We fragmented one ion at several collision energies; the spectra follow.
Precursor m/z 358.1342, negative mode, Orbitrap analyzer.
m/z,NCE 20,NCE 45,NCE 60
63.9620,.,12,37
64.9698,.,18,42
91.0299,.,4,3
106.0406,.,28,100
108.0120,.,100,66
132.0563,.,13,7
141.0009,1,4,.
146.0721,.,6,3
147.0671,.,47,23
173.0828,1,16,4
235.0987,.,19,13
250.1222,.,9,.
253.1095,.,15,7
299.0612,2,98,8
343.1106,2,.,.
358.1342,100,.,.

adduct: [M-H]-
formula: C17H21N5O2S
smiles: Cc1cc2c(NC(C)c3cccc(S(=O)(=O)N(C)C)c3)nccn2n1
